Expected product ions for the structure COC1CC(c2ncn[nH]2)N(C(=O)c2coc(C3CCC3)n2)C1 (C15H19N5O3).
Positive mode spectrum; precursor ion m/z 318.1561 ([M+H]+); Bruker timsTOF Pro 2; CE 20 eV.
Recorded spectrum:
M/Z  relative abundance  annotation
120.0561  10  C6H6N3+
150.0556  12  C8H8NO2+
175.0984  12
223.1084  40  C11H15N2O3+
249.1240  6  C13H17N2O3+
286.1304  7  C14H16N5O2+
318.1570  100  C15H20N5O3+
